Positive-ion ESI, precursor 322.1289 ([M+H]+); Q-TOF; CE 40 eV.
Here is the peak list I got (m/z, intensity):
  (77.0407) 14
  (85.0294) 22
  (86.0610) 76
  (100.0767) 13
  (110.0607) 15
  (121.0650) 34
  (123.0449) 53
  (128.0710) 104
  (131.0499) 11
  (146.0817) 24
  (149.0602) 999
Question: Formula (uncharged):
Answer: C16H19NO6
Question: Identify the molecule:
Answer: 2-{4-[2-(2,3-dihydro-1,4-benzodioxin-6-yl)acetyl]morpholin-2-yl}acetic acid
Question: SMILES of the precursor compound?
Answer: O=C(O)CC1CN(C(=O)Cc2ccc3c(c2)OCCO3)CCO1
